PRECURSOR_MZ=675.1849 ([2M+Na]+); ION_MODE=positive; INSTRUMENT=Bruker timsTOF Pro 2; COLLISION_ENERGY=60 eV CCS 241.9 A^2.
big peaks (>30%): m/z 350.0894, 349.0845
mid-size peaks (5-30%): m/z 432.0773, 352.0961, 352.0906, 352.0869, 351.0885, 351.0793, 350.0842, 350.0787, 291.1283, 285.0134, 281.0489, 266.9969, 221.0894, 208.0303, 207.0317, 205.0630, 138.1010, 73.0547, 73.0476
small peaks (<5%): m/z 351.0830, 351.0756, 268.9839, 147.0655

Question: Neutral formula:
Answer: C14H19ClN4OS
Question: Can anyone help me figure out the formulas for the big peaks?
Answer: 147.0655 C7H7N4+
Question: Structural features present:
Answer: amide; thiophene; aryl chloride
Question: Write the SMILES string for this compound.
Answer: Cc1nnc(C(NC(=O)CCc2ccc(Cl)s2)C(C)C)[nH]1
